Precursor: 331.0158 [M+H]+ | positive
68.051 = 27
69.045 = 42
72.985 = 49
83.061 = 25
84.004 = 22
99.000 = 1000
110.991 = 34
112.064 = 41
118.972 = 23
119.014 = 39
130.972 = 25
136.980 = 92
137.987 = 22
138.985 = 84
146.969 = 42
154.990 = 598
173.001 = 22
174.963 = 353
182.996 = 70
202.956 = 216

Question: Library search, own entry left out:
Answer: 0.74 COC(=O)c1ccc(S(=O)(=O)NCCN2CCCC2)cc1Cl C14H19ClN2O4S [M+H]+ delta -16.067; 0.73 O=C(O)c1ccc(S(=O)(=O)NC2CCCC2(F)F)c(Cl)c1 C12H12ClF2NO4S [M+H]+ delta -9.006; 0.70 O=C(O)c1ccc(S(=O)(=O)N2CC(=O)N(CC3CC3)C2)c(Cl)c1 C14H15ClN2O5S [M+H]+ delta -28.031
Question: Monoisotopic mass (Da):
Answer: 330.0077
Question: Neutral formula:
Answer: C12H11ClN2O5S
Question: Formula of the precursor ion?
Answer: C12H12ClN2O5S+
Question: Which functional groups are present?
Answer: carboxylic acid; sulfonamide; benzene ring; aryl chloride
Question: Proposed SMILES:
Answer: CCc1oncc1NS(=O)(=O)c1ccc(C(=O)O)c(Cl)c1
Question: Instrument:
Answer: Bruker timsTOF Pro 2
Question: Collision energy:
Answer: 40 eV
Question: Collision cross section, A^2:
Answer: 176.6
